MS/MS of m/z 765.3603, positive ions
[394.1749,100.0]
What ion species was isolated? [2M+Na]+. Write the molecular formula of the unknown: C20H25N3O4. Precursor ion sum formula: C40H50N6NaO8+. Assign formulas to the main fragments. 394.1749 C20H25N3NaO4+. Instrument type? Bruker timsTOF Pro 2. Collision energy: stepped 20/40/60 eV. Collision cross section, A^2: 268.4.
